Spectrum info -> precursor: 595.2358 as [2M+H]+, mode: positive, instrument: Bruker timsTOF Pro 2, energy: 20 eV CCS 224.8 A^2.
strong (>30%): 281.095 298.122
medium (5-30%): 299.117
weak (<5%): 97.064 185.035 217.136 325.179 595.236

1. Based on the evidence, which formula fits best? C13H19N3O3S
2. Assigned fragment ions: 298.122 C13H20N3O3S+; 281.095 C13H17N2O3S+
3. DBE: 6
4. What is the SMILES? CNc1ccc(S(N)(=O)=O)cc1NC(=O)C1CC1(C)C
